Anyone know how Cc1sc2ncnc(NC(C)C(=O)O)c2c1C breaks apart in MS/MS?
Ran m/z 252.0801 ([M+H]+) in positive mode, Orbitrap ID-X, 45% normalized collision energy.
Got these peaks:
44.049 4
163.032 5
165.048 2
179.064 26
180.059 3
181.043 7
206.074 100
